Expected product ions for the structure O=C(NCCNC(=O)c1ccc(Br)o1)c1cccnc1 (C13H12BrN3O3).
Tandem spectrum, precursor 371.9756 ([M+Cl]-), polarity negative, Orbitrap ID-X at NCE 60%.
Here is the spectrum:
{"msms": [[173.0381, 23], [153.0661, 13], [109.0765, 22], [81.0452, 16], [78.9183, 9], [44.9977, 100]]}
